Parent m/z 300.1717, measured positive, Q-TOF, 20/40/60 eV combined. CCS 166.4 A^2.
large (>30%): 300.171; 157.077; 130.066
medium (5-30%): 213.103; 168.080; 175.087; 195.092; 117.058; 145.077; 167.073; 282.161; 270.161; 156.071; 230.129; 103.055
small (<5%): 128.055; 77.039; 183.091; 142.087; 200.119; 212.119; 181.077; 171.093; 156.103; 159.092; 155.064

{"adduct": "[M+H]+", "formula": "C17H21N3O2", "precursor_ion": "C17H22N3O2+", "fragments": "282.161 C17H20N3O+; 213.103 C13H13N2O+; 195.092 C13H11N2+; 175.087 C10H11N2O+; 168.080 C12H10N+; 167.073 C12H9N+; 157.077 C10H9N2+; 145.077 C9H9N2+", "smiles": "c1ccc(-n2nccc2C2OCCC2NC2CCOC2)cc1"}
